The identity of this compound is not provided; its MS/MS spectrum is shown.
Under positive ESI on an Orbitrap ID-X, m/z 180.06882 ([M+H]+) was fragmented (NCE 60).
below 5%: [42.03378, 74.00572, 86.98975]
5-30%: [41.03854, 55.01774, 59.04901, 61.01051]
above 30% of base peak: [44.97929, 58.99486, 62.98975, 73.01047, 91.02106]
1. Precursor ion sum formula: C6H14NO3S+
2. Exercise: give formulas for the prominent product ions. 91.02106 C3H7OS+, 73.01047 C3H5S+, 61.01051 C2H5S+, 59.04901 C3H7O+, 58.99486 C2H3S+, 55.01774 C3H3O+, 44.97929 CHS+, 41.03854 C3H5+
3. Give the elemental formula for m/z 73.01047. C3H5S+
4. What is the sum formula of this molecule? C6H13NO3S
5. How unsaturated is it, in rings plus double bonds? 1
6. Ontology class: Organic acids and derivatives > Carboxylic acids and derivatives > Amino acids, peptides, and analogues
7. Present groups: carboxylic acid; alcohol; primary amine; thioether
8. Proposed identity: Fudosteine
9. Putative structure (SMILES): NC(CSCCCO)C(=O)O
